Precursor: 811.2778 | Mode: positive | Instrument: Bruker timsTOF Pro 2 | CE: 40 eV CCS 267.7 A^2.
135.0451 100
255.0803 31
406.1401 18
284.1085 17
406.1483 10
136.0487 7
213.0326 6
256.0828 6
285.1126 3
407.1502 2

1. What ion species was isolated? [2M+H]+
2. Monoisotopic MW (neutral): 405.1358
3. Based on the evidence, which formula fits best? C19H23N3O5S
4. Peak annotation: 213.0326 C8H9N2O3S+
5. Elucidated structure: CC(C)NS(=O)(=O)c1cccc(CNC(=O)NCc2ccc3c(c2)OCO3)c1
